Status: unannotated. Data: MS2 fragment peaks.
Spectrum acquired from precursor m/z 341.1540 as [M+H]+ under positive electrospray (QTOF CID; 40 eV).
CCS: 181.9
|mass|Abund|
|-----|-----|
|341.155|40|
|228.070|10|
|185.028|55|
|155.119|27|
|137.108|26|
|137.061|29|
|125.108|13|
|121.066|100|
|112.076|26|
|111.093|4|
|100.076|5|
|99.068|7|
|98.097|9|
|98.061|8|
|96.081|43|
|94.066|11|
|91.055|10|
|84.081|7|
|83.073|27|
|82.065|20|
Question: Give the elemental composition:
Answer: C16H24N2O4S
Question: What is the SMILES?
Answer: COc1ccc(S(=O)(=O)N2CCOC3CCN(C)CC32)c(C)c1
